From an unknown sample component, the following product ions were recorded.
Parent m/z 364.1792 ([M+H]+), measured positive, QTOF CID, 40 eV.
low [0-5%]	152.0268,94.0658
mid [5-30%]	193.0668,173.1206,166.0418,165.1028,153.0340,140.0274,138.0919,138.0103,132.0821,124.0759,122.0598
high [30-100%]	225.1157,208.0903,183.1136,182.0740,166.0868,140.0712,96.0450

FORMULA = C19H26ClN3O2
SMILES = CC1(C)CN(c2ccc(Cl)cc2)CCN1C(=O)CC1CCC(=O)NC1
